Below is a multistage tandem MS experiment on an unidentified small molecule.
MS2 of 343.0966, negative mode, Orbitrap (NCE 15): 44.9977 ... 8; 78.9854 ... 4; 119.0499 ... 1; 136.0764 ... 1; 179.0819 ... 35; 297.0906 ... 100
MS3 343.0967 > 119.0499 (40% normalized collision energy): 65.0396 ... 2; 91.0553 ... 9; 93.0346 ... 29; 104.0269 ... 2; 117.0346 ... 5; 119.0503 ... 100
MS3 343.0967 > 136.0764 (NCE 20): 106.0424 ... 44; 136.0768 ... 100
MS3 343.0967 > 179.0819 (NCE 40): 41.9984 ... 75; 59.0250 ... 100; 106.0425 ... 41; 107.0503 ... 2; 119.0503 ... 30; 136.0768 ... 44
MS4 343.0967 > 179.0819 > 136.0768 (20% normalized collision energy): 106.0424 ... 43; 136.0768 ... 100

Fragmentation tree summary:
C14H19N2O6S- -(C6H12N2O5S)-> C8H7O-
C14H19N2O6S- -(C6H9NO5S)-> C8H10NO-
C14H19N2O6S- -(C5H8O4S)-> C9H11N2O2- -(CHNO)-> C8H10NO-
Question: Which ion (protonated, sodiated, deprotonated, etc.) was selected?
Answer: [M+HCOO]-
Question: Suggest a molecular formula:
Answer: C13H18N2O4S
Question: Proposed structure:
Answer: O=C(NCCc1ccc(O)cc1)NC1CCS(=O)(=O)C1
